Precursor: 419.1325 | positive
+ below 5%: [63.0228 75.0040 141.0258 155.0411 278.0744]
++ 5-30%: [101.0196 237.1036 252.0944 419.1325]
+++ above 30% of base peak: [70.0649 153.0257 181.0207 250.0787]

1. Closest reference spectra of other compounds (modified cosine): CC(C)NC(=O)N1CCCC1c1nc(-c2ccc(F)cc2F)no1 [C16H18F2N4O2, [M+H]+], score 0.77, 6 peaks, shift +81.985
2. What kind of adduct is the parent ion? [M+H]+
3. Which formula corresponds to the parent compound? C20H17F3N4O3
4. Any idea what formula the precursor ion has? C20H18F3N4O3+
5. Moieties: methoxy, urea, benzene ring, pyrrolidine, aryl fluoride
6. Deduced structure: COc1ccc(NC(=O)N2CCCC2c2nc(-c3ccc(F)cc3F)no2)cc1F
7. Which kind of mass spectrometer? Orbitrap ID-X, MSn scans merged into one pseudo-MS2
8. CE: NCE 15/20/40/60 merged
